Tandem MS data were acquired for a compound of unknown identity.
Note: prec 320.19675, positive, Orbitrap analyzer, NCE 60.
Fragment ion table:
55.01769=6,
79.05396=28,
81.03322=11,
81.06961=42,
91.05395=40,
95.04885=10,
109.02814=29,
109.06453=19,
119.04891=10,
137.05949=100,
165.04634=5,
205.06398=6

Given [M+H]+, one obtains M = 320.19675 - 1.0073 = 319.1895 Da.
Tolerance 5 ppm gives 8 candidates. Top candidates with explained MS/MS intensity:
C17H25N3O3 -0.4 ppm, 96%
C12H26ClN7O +2.3 ppm, 70%
C10H25N9OS -2.5 ppm, 51%
C11H26N7O2P +2.9 ppm, 93%
C10H22FN9O2 +4.5 ppm, 93%
Given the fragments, C17H25N3O3 is the most plausible formula (-0.4 ppm; RDBE 7).
Breaking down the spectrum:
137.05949 C8H9O2+, loss of C9H17N3O
109.02814 C6H5O2+, loss of C11H21N3O
91.05395 C7H7+, loss of C10H19N3O3
81.06961 C6H9+, loss of C11H17N3O3
79.05396 C6H7+, loss of C11H19N3O3
Annotated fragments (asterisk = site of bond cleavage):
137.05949 *C(=O)c1ccoc1CCC
109.02814 *Cc1occc1C(*)=O
With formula C17H25N3O3, the structure that explains the spectrum is CCCc1occc1C(=O)N1CCC(N2CCCNC2=O)CC1.
